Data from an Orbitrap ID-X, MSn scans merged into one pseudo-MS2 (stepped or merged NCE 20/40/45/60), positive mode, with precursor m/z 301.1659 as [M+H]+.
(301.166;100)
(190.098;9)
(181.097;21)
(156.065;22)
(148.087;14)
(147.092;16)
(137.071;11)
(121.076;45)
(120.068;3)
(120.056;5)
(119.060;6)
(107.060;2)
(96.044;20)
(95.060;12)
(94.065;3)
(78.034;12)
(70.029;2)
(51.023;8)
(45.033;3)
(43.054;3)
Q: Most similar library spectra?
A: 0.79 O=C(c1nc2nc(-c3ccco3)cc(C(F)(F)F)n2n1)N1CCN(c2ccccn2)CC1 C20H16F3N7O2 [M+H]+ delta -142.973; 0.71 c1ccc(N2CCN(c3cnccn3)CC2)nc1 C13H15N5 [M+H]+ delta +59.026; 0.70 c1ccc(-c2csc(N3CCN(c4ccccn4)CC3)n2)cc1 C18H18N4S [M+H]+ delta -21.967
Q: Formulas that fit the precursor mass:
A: C16H20N4O2 (0.0 ppm), C9H20N10S (-2.3 ppm), C11H23F3N4S (-3.1 ppm), C13H21FN4O3 (-3.8 ppm), C15H24O6 (+4.4 ppm); 13 CHNOPSFCl formulas within 5 ppm
Q: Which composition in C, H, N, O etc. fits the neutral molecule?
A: C16H20N4O2
Q: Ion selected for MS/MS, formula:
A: C16H21N4O2+
Q: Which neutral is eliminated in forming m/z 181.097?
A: C7H8N2
Q: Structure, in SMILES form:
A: CC(C)c1cc(C(=O)N2CCN(c3ccccn3)CC2)no1
